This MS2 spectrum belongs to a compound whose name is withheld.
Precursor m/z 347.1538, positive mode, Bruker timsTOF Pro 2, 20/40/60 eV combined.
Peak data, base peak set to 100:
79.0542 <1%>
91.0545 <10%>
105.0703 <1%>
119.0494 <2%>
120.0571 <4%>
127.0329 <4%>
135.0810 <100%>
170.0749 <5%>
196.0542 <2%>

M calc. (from [M+H]+): 347.1538 - 1.0073 = 346.1465 Da
68 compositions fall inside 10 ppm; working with C17H22N4O2S (+0.5 ppm; RDBE 9).
So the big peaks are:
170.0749 C7H12N3S+, loss of C10H11NO2
135.0810 C9H11O+, loss of C8H12N4OS
127.0329 C5H7N2S+, loss of C12H16N2O2
120.0571 C6H6N3+, loss of C11H17NO2S
91.0545 C7H7+, loss of C10H16N4O2S; benzyl/tropylium
These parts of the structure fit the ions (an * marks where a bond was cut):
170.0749 *N1CCN(c2nccs2)CC1
135.0810 *Cc1ccc(OC)c(C)c1
91.0545 *c1ccc(*)c(C)c1
Compound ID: N-[(4-methoxy-3-methylphenyl)methyl]-4-(1,3-thiazol-2-yl)piperazine-1-carboxamide; molecular formula C17H22N4O2S; SMILES COc1ccc(CNC(=O)N2CCN(c3nccs3)CC2)cc1C
